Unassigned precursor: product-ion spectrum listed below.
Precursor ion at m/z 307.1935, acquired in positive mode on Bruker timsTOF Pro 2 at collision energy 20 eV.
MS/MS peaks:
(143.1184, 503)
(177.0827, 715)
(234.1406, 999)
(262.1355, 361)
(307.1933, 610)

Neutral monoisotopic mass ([M+H]+): 307.1935 - 1.0073 = 306.1862 Da
For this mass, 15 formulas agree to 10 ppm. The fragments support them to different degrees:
C16H23FN4O +2.1 ppm, 100%
C9H20F2N10 +7.1 ppm, 66%
C11H26N6O2S +7.9 ppm, 86%
The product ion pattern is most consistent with C16H23FN4O (mass error +2.1 ppm, RDBE 7).
MS2 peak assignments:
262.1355 C14H17FN3O+, loss of dimethylamine or ethylamine (C2H7N)
234.1406 C13H17FN3+, loss of C3H7NO
177.0827 C10H10FN2+, loss of C6H14N2O
143.1184 C7H15N2O+, loss of C9H9FN2
The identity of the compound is CCNC(=O)CN(CC)Cc1nc2cc(F)ccc2n1CC, formula C16H23FN4O.
